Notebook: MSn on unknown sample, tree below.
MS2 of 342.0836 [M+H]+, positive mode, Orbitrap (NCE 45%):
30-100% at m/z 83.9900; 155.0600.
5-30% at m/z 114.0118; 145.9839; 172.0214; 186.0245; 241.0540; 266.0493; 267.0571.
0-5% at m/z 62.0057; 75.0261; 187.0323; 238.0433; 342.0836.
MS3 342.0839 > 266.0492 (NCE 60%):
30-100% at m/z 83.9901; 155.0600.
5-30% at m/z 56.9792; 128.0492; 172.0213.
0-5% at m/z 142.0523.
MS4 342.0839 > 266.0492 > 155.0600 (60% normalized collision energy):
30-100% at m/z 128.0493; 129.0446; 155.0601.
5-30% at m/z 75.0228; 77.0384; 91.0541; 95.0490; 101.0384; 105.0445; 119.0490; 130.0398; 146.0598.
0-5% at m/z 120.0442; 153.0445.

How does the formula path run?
C16H16N5S2+ -(C3H8S)-> C13H8N5S+
Question: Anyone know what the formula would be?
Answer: C16H15N5S2
Question: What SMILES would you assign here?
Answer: CC(C)SCc1nnc2sc(-c3cccc4cccnc34)nn12
